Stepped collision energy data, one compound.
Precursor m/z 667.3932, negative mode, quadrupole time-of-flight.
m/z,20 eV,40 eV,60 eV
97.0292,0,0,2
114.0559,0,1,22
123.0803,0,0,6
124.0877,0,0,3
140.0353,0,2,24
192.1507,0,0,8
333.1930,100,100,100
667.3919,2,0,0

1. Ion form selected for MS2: [2M-H]-
2. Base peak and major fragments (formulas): 333.1930 C17H25N4O3-; 140.0353 C6H6NO3-; 114.0559 C5H8NO2-
3. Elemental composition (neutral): C17H26N4O3
4. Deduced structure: CCCc1c(NC(=O)NC2CC(C(=O)O)C2)cnn1C1CCCC1
5. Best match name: (1r,3r)-3-{[(1-cyclopentyl-5-propyl-1H-pyrazol-4-yl)carbamoyl]amino}cyclobutane-1-carboxylic acid
